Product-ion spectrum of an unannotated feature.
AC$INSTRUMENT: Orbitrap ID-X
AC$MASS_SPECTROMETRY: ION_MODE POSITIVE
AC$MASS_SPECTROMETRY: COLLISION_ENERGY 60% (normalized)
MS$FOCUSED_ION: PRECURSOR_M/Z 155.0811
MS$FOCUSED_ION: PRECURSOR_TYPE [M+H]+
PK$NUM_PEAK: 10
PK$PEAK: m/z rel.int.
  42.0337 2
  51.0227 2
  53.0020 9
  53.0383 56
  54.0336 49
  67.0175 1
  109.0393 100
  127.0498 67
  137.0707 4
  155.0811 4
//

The [M+H]+ assignment implies a neutral mass of 155.0811 - 1.0073 = 154.0738 Da.
C7H10N2O2 is the only composition matching at 5 ppm (delta -2.6 ppm, RDBE 4).
Interpretation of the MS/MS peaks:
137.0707 C7H9N2O+, loss of water (H2O)
127.0498 C5H7N2O2+, loss of ethylene (C2H4)
109.0393 C5H5N2O+, loss of C2H6O
The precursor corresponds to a C7H10N2O2 species with structure CCn1nc(C(=O)O)cc1C.
